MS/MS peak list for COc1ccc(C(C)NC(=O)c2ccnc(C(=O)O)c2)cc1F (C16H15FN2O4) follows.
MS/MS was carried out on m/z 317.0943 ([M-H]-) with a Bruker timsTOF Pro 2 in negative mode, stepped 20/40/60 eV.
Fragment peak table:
strong (>30%): 243.0910 273.1053
medium (5-30%): 101.0401 121.0447 152.0515 223.0882 317.0953
weak (<5%): 125.0398 136.0200 137.0406
CCS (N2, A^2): 187.4
